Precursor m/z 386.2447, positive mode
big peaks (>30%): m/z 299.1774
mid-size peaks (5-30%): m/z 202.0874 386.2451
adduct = [M+H]+
formula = C22H31N3O3
smiles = C(C1CCN(Cc2coc(-c3ccc(OCC)cc3)n2)CC1)N1CCOCC1
instrument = Bruker timsTOF Pro 2
collision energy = 20 eV
ccs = 196.6
